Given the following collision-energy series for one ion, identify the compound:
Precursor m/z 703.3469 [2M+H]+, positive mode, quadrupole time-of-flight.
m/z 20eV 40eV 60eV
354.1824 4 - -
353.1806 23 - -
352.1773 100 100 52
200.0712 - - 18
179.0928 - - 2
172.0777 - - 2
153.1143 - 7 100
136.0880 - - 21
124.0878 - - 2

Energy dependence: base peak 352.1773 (C19H22N5O2+) at low CE -> 153.1143 (C7H13N4+) at high CE.
Question: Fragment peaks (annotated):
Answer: 352.1773 C19H22N5O2+, 200.0712 C12H10NO2+, 153.1143 C7H13N4+, 136.0880 C7H10N3+
Question: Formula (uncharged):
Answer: C19H21N5O2
Question: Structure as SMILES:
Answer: Cc1oc(-c2ccccc2)nc1CC(=O)NCc1nnc2n1CCCC2
Question: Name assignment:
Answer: 2-(5-methyl-2-phenyl-1,3-oxazol-4-yl)-N-({5H,6H,7H,8H-[1,2,4]triazolo[4,3-a]pyridin-3-yl}methyl)acetamide
